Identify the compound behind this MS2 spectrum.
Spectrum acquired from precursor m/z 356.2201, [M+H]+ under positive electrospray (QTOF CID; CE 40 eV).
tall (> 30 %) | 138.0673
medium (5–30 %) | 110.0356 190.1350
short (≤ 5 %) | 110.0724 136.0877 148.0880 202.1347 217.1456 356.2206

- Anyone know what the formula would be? C18H25N7O
- What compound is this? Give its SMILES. N1(C(=O)c2nn(CC)nc2C)CC(c2nc(C3CC3)n[nH]2)C(C2CC2)C1
